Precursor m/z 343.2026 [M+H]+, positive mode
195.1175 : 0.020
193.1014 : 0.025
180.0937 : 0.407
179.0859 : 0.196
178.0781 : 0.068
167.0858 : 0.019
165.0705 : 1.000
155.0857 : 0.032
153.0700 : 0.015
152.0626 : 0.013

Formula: C20H26N2O3
Fragments: 180.0937 C14H12+; 179.0859 C14H11+; 178.0781 C14H10+
Smiles: C(=O)(NCC(O)COC)NC(c1cccc(C)c1)c1cccc(C)c1
Instrument: Bruker timsTOF Pro 2
Collision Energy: 60 eV
Ccs: 189.7
